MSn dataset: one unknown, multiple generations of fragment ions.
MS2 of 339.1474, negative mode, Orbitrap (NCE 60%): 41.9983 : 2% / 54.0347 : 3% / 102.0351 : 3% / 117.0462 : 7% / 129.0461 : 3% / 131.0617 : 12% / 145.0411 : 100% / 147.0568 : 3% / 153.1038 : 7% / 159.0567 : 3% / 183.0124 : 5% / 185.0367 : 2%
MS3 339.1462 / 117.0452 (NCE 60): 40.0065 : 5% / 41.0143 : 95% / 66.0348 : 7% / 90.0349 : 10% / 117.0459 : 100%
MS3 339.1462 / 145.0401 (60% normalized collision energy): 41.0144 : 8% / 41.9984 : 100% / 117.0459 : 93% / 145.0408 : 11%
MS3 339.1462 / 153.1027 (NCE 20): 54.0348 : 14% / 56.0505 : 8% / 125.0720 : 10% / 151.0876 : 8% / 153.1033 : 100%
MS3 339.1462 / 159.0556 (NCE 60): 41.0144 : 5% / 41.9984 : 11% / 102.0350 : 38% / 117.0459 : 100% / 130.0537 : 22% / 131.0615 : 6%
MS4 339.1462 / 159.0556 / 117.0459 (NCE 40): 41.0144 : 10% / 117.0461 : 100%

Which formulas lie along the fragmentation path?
C18H19N4O3-, minus C11H14N2O3 gives C7H5N2-
C18H19N4O3-, minus C10H14N2O2 gives C8H5N2O-
C18H19N4O3-, minus C10H6N2O2 gives C8H13N2O-
C18H19N4O3-, minus C9H12N2O2 gives C9H7N2O-, minus C2H2O gives C7H5N2-
adduct: [M-H]-
formula: C18H20N4O3
smiles: O=C(NC1CC1)C1CCCN1C(=O)Cn1c(=O)cnc2ccccc21
